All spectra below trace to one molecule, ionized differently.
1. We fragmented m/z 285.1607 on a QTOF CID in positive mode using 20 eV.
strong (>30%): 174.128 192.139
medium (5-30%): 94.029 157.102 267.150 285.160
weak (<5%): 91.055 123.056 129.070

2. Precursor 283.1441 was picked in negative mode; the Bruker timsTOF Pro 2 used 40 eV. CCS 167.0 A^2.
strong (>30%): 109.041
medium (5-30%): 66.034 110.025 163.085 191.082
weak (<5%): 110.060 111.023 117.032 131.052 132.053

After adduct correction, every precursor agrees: 284.1534 from 285.1607 as [M+H]+, 284.1514 from 283.1441 as [M-H]-.
1. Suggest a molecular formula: C17H20N2O2
2. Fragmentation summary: from the [M+H]+ precursor, 267.150 C17H19N2O+, 192.139 C12H18NO+, 174.128 C12H16N+, 157.102 C12H13+, 94.029 C5H4NO+
3. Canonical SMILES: O=C(c1ccc[nH]1)N1CCCC1(CO)Cc1ccccc1
